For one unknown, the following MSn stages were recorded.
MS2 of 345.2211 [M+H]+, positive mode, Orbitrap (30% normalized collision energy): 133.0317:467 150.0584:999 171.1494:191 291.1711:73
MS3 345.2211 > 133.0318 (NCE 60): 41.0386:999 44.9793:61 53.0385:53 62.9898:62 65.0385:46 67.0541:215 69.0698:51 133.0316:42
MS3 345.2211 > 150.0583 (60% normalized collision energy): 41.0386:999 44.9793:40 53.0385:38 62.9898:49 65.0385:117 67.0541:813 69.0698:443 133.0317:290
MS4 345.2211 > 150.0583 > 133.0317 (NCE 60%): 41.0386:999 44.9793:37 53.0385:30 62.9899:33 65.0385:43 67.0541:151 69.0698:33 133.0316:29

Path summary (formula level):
C17H33N2O3S+ -(C12H24N2O)-> C5H9O2S+
C17H33N2O3S+ -(C12H21NO)-> C5H12NO2S+ -(H3N)-> C5H9O2S+
{"formula": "C17H32N2O3S", "smiles": "C(CCC)C1CCC(CNC(=O)NCC2CCS(=O)(=O)C2)CC1"}
